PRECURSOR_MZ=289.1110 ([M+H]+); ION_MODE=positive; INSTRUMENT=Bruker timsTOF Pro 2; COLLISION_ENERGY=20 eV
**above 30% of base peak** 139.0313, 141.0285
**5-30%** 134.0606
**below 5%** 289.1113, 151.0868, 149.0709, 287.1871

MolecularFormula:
C16H17ClN2O
Molecular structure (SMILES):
Cc1ccc(CNCc2cccc(C(N)=O)c2)cc1Cl
